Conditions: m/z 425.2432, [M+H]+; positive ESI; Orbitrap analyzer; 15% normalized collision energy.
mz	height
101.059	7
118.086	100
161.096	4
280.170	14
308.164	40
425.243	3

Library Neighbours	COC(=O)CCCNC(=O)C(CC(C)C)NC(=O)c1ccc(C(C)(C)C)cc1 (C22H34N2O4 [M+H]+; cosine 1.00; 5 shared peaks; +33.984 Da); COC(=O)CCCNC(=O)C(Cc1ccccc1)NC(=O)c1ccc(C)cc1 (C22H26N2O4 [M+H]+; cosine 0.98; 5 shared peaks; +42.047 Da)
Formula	C25H32N2O4
Groups	ester; amide; methoxy; benzene ring
Smiles	c1(C(C)(C)C)ccc(C(=O)NC(Cc2ccccc2)C(=O)NCCCC(=O)OC)cc1
